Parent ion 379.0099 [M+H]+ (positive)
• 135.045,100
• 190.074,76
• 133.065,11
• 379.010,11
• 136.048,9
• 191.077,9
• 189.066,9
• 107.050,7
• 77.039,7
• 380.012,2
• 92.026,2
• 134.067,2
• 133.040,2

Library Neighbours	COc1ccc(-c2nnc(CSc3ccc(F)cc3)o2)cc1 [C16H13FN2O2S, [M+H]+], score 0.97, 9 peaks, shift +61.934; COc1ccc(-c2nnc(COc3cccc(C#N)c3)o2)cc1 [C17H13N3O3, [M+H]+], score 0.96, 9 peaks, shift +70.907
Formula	C16H12BrFN2O3
Fragments	190.074 C10H10N2O2+; 189.066 C10H9N2O2+; 107.050 C7H7O+
Smiles	COc1ccc(-c2nnc(COc3ccc(Br)cc3F)o2)cc1
Instrument	Bruker timsTOF Pro 2
Collision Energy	20/40/60 eV combined
Ccs	180.8
